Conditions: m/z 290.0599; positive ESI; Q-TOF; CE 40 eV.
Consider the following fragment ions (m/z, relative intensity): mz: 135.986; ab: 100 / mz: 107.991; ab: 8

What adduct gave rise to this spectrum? [M+H]+. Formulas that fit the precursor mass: C13H9ClFN5 (-1.5 ppm), C13H11N3O3S (+1.8 ppm), C9H15F3NO2PS (+4.5 ppm), C15H9F2NO3 (-8.4 ppm); 49 CHNOPSFCl formulas within 10 ppm. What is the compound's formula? C13H11N3O3S. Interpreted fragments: 135.986 C6H2NOS+, 107.991 C5H2NS+. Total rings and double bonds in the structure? 10. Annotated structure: N#Cc1csc(C(=O)N(C2CC2)C2CC(=O)NC2=O)c1.
